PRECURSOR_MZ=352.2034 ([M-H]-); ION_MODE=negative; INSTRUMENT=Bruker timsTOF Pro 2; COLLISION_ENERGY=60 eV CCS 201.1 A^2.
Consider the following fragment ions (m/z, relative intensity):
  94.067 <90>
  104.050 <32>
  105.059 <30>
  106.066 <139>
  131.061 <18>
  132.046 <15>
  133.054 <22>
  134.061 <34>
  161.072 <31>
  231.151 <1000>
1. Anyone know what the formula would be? C21H27N3O2
2. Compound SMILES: Cc1cc(C)c(C(=O)Nc2ccc(C(=O)N3CCCC(C)C3)cc2C)[nH]1
